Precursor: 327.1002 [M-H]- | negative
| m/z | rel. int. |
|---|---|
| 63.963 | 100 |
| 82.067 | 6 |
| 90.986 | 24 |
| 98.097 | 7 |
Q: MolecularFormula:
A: C12H19F3N2O3S
Q: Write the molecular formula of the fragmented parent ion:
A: C12H18F3N2O3S-
Q: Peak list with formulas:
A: 98.097 C6H12N-, 90.986 C2H3O2S-, 63.963 O2S-
Q: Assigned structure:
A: CC1CCS(=O)(=O)CCN1C(=O)NCC1(C(F)(F)F)CC1
Q: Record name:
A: 5-methyl-1,1-dioxo-N-{[1-(trifluoromethyl)cyclopropyl]methyl}-1lambda6,4-thiazepane-4-carboxamide
Q: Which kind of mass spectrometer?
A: Bruker timsTOF Pro 2
Q: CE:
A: 60 eV
Q: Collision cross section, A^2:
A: 167.2
